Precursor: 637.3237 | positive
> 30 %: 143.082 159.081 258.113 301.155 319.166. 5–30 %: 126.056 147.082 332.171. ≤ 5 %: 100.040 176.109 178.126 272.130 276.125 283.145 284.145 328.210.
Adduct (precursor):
[2M+H]+
Which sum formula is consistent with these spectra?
C17H22N2O4
Give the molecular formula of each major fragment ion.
319.166 C17H23N2O4+; 301.155 C17H21N2O3+; 159.081 C11H11O+
Inferred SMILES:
Cc1cccc(CC(CNC(=O)C2CC(=O)N(C)C2)C(=O)O)c1
Which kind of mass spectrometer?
Bruker timsTOF Pro 2
CE:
40 eV
Collision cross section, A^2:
243.4
